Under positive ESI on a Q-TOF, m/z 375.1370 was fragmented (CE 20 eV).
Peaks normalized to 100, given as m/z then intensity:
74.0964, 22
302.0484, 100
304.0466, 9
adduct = [M+H]+
formula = C19H22N2O4S
precursor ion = C19H23N2O4S+
fragments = 302.0484 C15H12NO4S+; 74.0964 C4H12N+
smiles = c1ccc(C(=O)NCC(C)C)c(NC(=O)c2ccc(S(C)(=O)=O)cc2)c1
